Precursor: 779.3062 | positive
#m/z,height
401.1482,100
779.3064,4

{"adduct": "[2M+Na]+", "formula": "C22H22N2O4", "instrument": "Bruker timsTOF Pro 2", "collision_energy": "20 eV", "ccs": "276.2"}
